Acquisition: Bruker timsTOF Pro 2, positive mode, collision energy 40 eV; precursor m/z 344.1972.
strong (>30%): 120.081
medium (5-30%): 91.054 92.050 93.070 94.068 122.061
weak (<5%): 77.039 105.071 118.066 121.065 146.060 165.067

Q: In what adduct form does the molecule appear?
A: [M+H]+
Q: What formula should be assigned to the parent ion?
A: C19H26N3O3+
Q: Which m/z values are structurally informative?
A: 91.054 = benzyl/tropylium, 77.039 = phenyl
Q: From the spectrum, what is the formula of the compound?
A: C19H25N3O3
Q: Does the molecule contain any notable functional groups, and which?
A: methoxy; urea; benzene ring; pyridine
Q: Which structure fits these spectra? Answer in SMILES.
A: COc1ncccc1CNC(=O)NCc1ccccc1COC(C)C
Q: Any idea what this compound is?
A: 3-[(2-methoxypyridin-3-yl)methyl]-1-({2-[(propan-2-yloxy)methyl]phenyl}methyl)urea
